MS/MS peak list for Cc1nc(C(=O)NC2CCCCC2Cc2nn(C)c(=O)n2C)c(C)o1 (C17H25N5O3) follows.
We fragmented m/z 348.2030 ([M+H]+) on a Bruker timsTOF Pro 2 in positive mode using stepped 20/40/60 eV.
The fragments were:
348.2036 93 C17H26N5O3+
208.1455 100 C11H18N3O+
180.1139 2 C9H14N3O+
141.0668 6 C6H9N2O2+
140.0826 2 C6H10N3O+
128.0825 5 C5H10N3O+
126.0670 67 C5H8N3O+
124.0403 24 C6H6NO2+
82.0291 2 C4H4NO+
81.0705 6 C6H9+
CCS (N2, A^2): 186.8
